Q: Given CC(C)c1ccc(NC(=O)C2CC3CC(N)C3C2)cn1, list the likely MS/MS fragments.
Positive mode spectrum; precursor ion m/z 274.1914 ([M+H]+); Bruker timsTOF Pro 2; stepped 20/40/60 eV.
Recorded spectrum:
strong (>30%): 95.0858 121.0754 137.1078 163.0871 257.1652 274.1915
medium (5-30%): 67.0544 77.0385 79.0544 91.0543 92.0497 93.0703 95.0607 120.0812 122.0838 135.0924 138.0916 147.0555 215.1192 231.1496
